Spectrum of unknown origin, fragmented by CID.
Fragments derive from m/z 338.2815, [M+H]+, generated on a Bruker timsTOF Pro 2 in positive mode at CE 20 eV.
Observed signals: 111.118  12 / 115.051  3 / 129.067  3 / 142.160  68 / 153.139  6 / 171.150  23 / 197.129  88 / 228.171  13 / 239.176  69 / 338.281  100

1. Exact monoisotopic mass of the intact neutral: 337.2729
2. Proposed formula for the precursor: C19H36N3O2+
3. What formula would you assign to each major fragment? 239.176 C13H23N2O2+, 228.171 C11H22N3O2+, 197.129 C10H17N2O2+, 171.150 C9H19N2O+, 142.160 C9H20N+
4. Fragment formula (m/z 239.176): C13H23N2O2+
5. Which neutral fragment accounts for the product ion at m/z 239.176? C6H13N
6. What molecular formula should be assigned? C19H35N3O2
7. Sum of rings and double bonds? 4
8. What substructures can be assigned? amide; urea; long alkyl chain
9. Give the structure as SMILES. O=C(CCNC(=O)N(C)C1CCCCCCC1)NC1CCCCC1
